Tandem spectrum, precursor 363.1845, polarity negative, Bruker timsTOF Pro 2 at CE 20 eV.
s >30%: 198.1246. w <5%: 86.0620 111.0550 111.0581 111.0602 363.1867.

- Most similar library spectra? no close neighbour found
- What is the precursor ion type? [M-H]-
- Candidate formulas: C18H25FN4O3 (+1.9 ppm), C12H26FN8O2P (+4.8 ppm), C18H25F5N2 (-5.5 ppm); 48 CHNOPSFCl formulas within 10 ppm
- Top-ranked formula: C18H25FN4O3
- Key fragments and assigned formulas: 198.1246 C9H16N3O2-
- Identified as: N-[(3-fluoro-4-methylphenyl)methyl]-4-(morpholine-4-carbonyl)piperazine-1-carboxamide
- Enter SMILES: c1cc(CNC(=O)N2CCN(C(=O)N3CCOCC3)CC2)cc(F)c1C
